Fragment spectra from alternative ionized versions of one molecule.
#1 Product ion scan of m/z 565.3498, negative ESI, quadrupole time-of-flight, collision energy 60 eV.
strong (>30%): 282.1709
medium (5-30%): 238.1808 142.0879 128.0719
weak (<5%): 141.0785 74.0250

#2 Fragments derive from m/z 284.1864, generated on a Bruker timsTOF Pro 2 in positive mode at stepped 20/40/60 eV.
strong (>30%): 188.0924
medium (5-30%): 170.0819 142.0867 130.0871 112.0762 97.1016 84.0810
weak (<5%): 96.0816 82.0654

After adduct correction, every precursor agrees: 283.1785 from 565.3498 as [2M-H]-; 283.1791 from 284.1864 as [M+H]+.
{"formula": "C15H25NO4", "fragments": "from the [M+H]+ precursor, 188.0924 C8H14NO4+, 142.0867 C7H12NO2+, 112.0762 C6H10NO+, 97.1016 C7H13+, 84.0810 C5H10N+", "smiles": "CC1CCCCC1OCC(=O)N1CCC(C(=O)O)CC1", "name": "1-{2-[(2-methylcyclohexyl)oxy]acetyl}piperidine-4-carboxylic acid"}
